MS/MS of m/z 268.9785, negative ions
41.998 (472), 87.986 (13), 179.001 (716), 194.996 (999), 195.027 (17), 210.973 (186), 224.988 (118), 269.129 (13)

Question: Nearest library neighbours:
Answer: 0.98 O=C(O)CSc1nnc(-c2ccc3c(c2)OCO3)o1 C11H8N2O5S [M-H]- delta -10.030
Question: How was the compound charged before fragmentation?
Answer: [M-H]-
Question: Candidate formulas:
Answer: C9H9Cl2FO4 (-1.5 ppm), C10H7ClN2O3S (-3.0 ppm), C7H7FO8S (+4.5 ppm); 23 CHNOPSFCl formulas within 5 ppm
Question: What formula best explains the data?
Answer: C10H7ClN2O3S
Question: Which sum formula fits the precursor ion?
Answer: C10H6ClN2O3S-
Question: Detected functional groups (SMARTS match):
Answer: carboxylic acid; thioether; benzene ring; aryl chloride
Question: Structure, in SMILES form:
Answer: O=C(O)CSc1nnc(-c2ccc(Cl)cc2)o1
Question: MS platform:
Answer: Orbitrap ID-X
Question: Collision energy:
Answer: 15% (normalized)
